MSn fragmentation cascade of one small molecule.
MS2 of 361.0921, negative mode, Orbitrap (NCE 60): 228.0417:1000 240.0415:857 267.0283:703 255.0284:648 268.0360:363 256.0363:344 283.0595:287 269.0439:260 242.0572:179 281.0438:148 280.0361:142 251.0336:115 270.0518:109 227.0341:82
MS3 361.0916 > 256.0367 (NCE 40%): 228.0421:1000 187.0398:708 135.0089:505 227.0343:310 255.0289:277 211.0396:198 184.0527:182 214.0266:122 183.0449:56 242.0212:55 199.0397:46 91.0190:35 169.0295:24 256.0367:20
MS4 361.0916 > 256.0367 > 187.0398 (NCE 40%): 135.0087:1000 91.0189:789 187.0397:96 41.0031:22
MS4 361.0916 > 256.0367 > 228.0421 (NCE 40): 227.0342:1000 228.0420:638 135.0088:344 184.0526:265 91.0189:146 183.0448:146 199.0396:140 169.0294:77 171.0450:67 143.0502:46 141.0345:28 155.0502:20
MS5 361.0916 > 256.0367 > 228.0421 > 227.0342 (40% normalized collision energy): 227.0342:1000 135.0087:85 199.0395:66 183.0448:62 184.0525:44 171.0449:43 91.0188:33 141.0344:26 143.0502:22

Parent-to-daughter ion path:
C18H17O8- -(C4H9O3)-> C14H8O5- -(CO)-> C13H8O4- -(H)-> C13H7O4-
{"adduct": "[M-H]-", "formula": "C18H18O8", "np_class": "Polyketides; Xanthones; Methyl xanthones", "name": "Secosterigmatocystin", "smiles": "COc1cc(O)c(C(CO)C(O)CO)c2oc3cccc(O)c3c(=O)c12"}
